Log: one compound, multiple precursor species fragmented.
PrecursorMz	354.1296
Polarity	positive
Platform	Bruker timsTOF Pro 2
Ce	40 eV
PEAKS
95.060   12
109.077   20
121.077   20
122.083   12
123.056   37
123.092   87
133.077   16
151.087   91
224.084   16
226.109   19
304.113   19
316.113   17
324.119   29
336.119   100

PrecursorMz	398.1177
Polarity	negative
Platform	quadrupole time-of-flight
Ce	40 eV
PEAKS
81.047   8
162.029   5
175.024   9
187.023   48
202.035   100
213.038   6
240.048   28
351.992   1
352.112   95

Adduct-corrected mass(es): 353.1223 from 354.1296 as [M+H]+; 353.1195 from 398.1177 as [M+HCOO]-.
Formula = C14H14F3N7O
Fragments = from the [M+H]+ precursor, 336.119 C14H13F3N7+; 324.119 C13H13F3N7+; 151.087 C8H11N2O+; 123.092 C7H11N2+; 123.056 C6H7N2O+
Smiles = Cn1ccnc1C1OCCC1Nc1ccc2nnc(C(F)(F)F)n2n1
